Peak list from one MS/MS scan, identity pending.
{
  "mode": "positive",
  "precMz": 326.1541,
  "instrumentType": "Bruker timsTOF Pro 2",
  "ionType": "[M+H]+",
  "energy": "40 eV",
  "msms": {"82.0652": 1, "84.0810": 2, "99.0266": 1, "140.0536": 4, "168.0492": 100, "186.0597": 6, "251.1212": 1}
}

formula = C15H23N3O3S
groups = carboxylic acid; amide; secondary amine; pyrrolidine; thiazole
smiles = CC(C)Cc1nc(C(=O)N2CCC(C)(NCC(=O)O)C2)cs1
